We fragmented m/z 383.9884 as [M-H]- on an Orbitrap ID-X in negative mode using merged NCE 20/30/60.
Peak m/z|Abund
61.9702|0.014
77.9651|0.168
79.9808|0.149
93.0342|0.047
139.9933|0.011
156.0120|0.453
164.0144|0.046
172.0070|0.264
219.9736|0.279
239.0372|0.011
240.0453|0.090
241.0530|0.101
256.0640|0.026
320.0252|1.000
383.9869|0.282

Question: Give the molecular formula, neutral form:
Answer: C14H12ClN3O4S2
Question: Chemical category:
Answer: Benzenoids > Benzene and substituted derivatives > Sulfanilides
Question: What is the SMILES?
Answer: c1[nH]c2c(NS(=O)(=O)c3ccc(S(N)(=O)=O)cc3)cccc2c1Cl
Question: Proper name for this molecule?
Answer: Indisulam
